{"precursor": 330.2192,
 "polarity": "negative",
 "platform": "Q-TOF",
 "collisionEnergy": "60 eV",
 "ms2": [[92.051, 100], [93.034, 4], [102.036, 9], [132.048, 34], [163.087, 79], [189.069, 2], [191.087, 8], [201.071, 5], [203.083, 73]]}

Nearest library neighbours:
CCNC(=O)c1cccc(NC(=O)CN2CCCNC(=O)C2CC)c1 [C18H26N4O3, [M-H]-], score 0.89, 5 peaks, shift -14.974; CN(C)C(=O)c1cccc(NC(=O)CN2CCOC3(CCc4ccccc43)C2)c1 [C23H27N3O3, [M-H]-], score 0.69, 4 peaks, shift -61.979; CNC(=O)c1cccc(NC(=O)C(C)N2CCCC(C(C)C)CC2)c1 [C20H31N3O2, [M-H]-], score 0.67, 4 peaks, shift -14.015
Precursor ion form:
[M-H]-
Exact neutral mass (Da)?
331.2260
Identify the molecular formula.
C19H29N3O2
Functional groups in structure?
amide; tertiary amine; benzene ring
Which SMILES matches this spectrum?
c1cc(NC(=O)CN(C)C2CCC(C)CC2)cc(C(=O)NCC)c1
